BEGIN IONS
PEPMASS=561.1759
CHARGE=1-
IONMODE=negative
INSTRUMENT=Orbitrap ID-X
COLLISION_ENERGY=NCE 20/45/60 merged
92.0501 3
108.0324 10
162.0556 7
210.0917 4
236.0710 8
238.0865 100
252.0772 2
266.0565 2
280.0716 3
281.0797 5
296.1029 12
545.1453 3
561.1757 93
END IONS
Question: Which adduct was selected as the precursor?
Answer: [M-H]-
Question: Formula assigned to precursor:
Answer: C32H25N4O6-
Question: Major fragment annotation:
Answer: 296.1029 C16H14N3O3-; 238.0865 C15H12NO2-; 236.0710 C15H10NO2-; 162.0556 C9H8NO2-; 108.0324 C5H4N2O-
Question: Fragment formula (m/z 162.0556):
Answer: C9H8NO2-
Question: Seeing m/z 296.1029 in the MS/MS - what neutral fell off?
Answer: C16H11NO3
Question: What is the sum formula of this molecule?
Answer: C32H26N4O6
Question: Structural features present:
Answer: amide; ketone; methoxy; benzene ring; pyridine
Question: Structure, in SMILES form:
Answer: c1ccccc1-n1c2c(cc(C(=O)Nc3ccc(Oc4ccnc5cc(OC)c(OC)cc45)cn3)c1=O)C(=O)CCC2
